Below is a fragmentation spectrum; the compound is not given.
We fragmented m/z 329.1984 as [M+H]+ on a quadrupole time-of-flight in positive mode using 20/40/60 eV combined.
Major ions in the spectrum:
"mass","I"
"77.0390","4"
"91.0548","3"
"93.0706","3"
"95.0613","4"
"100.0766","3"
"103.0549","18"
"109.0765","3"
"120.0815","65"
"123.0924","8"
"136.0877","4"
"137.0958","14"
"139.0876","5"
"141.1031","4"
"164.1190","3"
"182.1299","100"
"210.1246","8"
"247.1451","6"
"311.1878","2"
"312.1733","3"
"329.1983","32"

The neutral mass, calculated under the [M+H]+ assumption, is 329.1984 - 1.0073 = 328.1911 Da.
There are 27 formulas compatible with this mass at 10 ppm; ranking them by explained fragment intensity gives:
C18H24N4O2 +3.6 ppm, 100%
C11H21FN10O +8.3 ppm, 99%
C15H25FN4O3 +0.2 ppm, 98%
C15H28N4O2S -6.6 ppm, 96%
Coverage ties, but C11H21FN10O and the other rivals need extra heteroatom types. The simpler C18H24N4O2 is right (+3.6 ppm; RDBE 9).
Interpretation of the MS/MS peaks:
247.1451 C14H19N2O2+, loss of C4H6N2
210.1246 C10H16N3O2+, loss of C8H9N
182.1299 C9H16N3O+, loss of C9H9NO
141.1031 C7H13N2O+, loss of C11H12N2O
139.0876 C7H11N2O+, loss of C11H14N2O
123.0924 C7H11N2+, loss of C11H14N2O2
120.0815 C8H10N+, loss of C10H15N3O2; phenylalanine immonium
103.0549 C8H7+, loss of C10H18N4O2
77.0390 C6H5+, loss of C12H20N4O2; phenyl
Each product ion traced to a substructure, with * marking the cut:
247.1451 *C1(C)CN(C(=O)C(N)Cc2ccccc2)CCO1
210.1246 *C(=O)N1CCOC(C)(c2cnn(C)c2)C1
182.1299 *N1CCOC(C)(c2cnn(C)c2)C1
123.0924 *CC(*)(C)c1cnn(C)c1
Spectrum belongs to (2S)-2-amino-1-[2-methyl-2-(1-methyl-1H-pyrazol-4-yl)morpholin-4-yl]-3-phenylpropan-1-one (C18H24N4O2); structure given as Cn1cc(C2(C)CN(C(=O)C(N)Cc3ccccc3)CCO2)cn1.
